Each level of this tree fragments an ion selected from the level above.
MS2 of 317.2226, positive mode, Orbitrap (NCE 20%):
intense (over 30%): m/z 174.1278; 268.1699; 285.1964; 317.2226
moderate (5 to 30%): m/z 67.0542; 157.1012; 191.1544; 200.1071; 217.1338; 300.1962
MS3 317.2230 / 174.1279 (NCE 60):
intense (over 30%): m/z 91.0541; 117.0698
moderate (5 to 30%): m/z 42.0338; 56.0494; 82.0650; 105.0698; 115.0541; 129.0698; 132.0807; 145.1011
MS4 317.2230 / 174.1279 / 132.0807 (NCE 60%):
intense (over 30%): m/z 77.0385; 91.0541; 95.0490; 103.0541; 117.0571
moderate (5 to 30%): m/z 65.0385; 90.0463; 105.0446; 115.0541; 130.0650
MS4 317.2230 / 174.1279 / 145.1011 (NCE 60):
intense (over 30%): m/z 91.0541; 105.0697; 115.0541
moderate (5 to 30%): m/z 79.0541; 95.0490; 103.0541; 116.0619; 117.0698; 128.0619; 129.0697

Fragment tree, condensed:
C19H29N2O2+, minus C7H13NO2 gives C12H16N+, minus C3H6 gives C9H10N+
C19H29N2O2+, minus C7H13NO2 gives C12H16N+, minus CH3N gives C11H13+
- Adduct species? [M+H]+
- Proposed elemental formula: C19H28N2O2
- Structure, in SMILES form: COC1CCCC1C(=O)N1CCC(CN)(c2ccccc2)CC1
